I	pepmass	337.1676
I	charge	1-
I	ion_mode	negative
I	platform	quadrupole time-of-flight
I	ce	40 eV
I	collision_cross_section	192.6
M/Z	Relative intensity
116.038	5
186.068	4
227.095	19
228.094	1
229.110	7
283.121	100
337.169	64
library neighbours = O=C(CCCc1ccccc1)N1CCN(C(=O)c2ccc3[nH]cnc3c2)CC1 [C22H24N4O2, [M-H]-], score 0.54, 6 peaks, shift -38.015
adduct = [M-H]-
candidate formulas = C16H31FO2S2 (-0.2 ppm), C19H22N4O2 (+1.8 ppm), C18H27ClN2O2 (-3.6 ppm); 38 CHNOPSFCl formulas within 10 ppm
formula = C19H22N4O2
precursor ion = C19H21N4O2-
fragments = 283.121 C15H15N4O2-, 229.110 C12H13N4O-, 227.095 C12H11N4O-, 186.068 C10H8N3O-, 116.038 C7H4N2-
rdbe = 11
smiles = O=C(c1ccc2[nH]cnc2c1)N1CCN(C(=O)C2CC=CCC2)CC1
